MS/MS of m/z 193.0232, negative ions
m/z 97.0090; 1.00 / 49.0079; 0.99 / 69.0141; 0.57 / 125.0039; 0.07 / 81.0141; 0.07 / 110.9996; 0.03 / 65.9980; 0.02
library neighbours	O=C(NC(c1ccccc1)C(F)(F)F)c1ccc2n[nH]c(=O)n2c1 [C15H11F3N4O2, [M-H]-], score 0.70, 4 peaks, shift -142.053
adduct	[M-H]-
candidate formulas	C6H5F3N2O2 (+0.8 ppm), C11H8ClF (+3.2 ppm), C9H7FN2S (-4.7 ppm); 5 CHNOPSFCl formulas within 5 ppm
formula	C6H5F3N2O2
smiles	Cc1[nH]nc(C(F)(F)F)c1C(=O)O
instrument	Orbitrap ID-X
collision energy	NCE 60%
